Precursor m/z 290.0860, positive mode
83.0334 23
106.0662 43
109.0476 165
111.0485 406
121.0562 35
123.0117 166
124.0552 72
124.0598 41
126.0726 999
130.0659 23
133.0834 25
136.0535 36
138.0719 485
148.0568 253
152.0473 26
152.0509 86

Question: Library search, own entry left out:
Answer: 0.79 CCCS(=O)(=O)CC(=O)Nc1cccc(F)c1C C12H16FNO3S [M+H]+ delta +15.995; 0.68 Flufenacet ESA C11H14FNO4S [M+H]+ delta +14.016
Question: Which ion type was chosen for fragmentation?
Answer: [M+H]+
Question: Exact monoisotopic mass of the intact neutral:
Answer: 289.0784
Question: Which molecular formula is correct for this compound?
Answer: C12H16FNO4S
Question: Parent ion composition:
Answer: C12H17FNO4S+
Question: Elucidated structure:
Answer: COCCS(=O)(=O)CC(=O)Nc1cc(F)ccc1C
Question: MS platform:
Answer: Bruker timsTOF Pro 2
Question: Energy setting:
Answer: 40 eV
Question: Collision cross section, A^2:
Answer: 161.9
